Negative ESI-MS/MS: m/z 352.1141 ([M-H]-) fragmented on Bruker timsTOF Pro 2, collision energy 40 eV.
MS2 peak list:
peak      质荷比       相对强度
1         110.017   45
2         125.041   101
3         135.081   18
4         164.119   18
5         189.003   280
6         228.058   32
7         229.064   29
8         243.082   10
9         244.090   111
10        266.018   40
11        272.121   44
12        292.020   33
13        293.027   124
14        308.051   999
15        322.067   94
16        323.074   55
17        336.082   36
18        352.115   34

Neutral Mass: 353.1209
Precursor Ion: C16H19FN3O3S-
Fragments: 308.051 C13H11FN3O3S-; 293.027 C12H8FN3O3S-; 189.003 C7H6FO3S-
Formula: C16H20FN3O3S
Groups: methoxy, sulfonamide, benzene ring, pyridine, aryl fluoride
Smiles: CCN(CC)c1ccc(NS(=O)(=O)c2ccc(F)c(OC)c2)cn1
Name: N-[6-(diethylamino)pyridin-3-yl]-4-fluoro-3-methoxybenzene-1-sulfonamide
